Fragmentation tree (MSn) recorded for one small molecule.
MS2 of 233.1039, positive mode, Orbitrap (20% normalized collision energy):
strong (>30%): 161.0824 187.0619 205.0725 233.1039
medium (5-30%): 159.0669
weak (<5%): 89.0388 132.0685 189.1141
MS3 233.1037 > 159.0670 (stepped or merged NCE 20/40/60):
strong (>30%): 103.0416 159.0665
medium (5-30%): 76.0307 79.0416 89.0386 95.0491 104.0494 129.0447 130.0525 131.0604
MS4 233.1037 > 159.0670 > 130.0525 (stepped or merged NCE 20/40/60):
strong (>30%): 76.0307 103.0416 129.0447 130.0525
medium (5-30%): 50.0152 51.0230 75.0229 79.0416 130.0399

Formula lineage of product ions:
C11H13N4O2+ -(C3H6O2)-> C8H7N4+ -(HN2)-> C8H6N2+
Question: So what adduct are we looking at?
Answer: [M+H]+
Question: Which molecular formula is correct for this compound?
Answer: C11H12N4O2
Question: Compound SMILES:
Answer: CCOC(=O)NNc1nncc2ccccc12
Question: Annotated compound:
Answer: todralazine
